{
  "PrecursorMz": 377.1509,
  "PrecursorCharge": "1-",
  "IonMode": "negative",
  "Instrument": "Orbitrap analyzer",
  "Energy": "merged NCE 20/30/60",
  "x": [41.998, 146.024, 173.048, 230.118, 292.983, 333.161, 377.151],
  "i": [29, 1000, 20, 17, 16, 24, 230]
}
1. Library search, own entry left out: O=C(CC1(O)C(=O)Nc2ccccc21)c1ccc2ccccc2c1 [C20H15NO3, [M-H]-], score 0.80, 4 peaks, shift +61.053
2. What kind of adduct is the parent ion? [M-H]-
3. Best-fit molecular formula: C22H22N2O4
4. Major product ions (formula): 146.024 C8H4NO2-
5. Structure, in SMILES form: CC(C)(C(=O)NCc1cccc2c1CCOC2)N1C(=O)c2ccccc2C1=O
